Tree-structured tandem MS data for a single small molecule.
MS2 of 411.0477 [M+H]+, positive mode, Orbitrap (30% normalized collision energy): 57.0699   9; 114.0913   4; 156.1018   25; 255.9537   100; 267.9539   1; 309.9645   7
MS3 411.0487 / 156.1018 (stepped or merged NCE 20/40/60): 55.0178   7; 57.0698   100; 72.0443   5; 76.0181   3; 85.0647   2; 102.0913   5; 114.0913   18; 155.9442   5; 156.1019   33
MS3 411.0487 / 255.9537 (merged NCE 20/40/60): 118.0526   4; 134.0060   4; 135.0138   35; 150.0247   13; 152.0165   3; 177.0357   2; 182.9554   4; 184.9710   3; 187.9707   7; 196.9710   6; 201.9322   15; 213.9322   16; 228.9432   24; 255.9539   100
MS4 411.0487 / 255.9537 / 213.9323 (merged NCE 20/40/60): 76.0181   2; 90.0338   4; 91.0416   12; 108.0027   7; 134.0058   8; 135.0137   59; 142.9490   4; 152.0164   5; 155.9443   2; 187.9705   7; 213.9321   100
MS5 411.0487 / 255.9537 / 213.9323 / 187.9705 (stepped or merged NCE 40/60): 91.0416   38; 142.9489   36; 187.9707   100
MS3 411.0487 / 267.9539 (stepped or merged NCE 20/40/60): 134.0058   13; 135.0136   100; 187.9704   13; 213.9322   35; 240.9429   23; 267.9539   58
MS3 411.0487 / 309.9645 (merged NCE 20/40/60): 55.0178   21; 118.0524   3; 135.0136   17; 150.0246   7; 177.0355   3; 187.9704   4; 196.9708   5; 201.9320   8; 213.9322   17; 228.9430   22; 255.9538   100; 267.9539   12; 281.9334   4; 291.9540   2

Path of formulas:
C16H20BrN4O2S+, minus C8H6BrN3S gives C8H14NO2+
C16H20BrN4O2S+, minus C8H13NO2 gives C8H7BrN3S+, minus CH2N2 gives C7H5BrNS+
C16H20BrN4O2S+, minus C7H13NO2 gives C9H7BrN3S+
C16H20BrN4O2S+, minus C5H11NO gives C11H9BrN3OS+
1. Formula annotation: C16H19BrN4O2S
2. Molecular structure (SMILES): C(=O)(NCCC(=O)Nc1nc(-c2ccc(Br)cn2)cs1)C(C)(C)C
